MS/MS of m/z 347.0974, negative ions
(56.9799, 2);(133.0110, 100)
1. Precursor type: [M-H]-
2. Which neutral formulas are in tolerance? C19H16N4OS (+0.6 ppm), C11H20F3N2O5P (-4.4 ppm), C9H17FN10S2 (-4.7 ppm), C12H13FN10S (+5.0 ppm); 51 CHNOPSFCl formulas within 5 ppm
3. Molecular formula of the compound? C19H16N4OS
4. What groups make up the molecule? amide, benzene ring, pyridine, thiophene, pyrazole
5. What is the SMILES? Cn1cc(-c2ccc(CNC(=O)c3cc4ccccc4s3)cn2)cn1
6. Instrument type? Orbitrap ID-X
7. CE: NCE 60
